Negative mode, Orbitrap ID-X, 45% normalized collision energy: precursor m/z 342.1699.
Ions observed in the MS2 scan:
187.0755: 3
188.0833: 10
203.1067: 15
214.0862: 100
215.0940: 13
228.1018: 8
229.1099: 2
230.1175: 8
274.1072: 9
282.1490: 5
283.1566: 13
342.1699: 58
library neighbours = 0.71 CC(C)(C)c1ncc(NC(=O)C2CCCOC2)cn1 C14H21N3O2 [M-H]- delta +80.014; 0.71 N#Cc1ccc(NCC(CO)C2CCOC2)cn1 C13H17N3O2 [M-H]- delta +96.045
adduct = [M-H]-
formula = C20H25NO4
fragments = 283.1566 C18H21NO2-; 274.1072 C15H16NO4-; 230.1175 C14H16NO2-; 228.1018 C14H14NO2-; 215.0940 C13H13NO2-; 214.0862 C13H12NO2-; 203.1067 C13H15O2-; 188.0833 C12H12O2-
class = Benzenoids > Phenol ethers > Anisoles
groups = carboxylic acid; methoxy; nitrile; benzene ring
smiles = COc1ccc(C2(C#N)CCC(C(=O)O)CC2)cc1OC1CCCC1
name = Cilomilast
